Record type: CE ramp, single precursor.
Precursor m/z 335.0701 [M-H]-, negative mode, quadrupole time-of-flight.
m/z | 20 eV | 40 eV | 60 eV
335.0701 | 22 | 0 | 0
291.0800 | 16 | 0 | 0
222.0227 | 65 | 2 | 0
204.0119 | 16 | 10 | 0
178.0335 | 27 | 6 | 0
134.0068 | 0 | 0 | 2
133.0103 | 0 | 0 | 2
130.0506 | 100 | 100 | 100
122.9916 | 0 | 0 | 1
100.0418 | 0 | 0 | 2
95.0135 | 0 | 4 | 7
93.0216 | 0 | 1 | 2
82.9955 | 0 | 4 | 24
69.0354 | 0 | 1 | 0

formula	C15H16N2O5S
name	4-{2-[5-methyl-2-(thiophen-2-yl)-1,3-oxazol-4-yl]acetyl}morpholine-3-carboxylic acid
smiles	Cc1oc(-c2cccs2)nc1CC(=O)N1CCOCC1C(=O)O
